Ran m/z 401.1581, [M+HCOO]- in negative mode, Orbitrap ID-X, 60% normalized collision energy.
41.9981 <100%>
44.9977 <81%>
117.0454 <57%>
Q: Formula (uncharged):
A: C17H20N6O3
Q: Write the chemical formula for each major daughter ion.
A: 117.0454 C7H5N2-, 41.9981 CNO-
Q: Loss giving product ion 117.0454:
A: C11H16N4O5
Q: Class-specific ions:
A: 41.9981 = cyanate
Q: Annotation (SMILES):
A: c12ccc(C(=O)N3CC(OC)CC3c3n[nH]c(=O)n3CC)cn1ccn2
